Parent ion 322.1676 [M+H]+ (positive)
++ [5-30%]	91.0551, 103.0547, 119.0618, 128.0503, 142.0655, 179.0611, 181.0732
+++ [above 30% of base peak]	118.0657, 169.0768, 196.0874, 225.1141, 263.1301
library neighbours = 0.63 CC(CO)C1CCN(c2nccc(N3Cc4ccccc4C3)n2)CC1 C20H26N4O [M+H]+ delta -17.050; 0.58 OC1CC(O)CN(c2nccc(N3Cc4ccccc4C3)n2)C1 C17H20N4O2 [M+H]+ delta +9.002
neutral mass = 321.1590
formula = C18H19N5O
fragments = 263.1301 C16H15N4+; 225.1141 C13H13N4+; 196.0874 C12H10N3+
smiles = N#CCC1(O)CCN(c2nccc(N3Cc4ccccc4C3)n2)C1
instrument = Bruker timsTOF Pro 2
collision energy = 60 eV
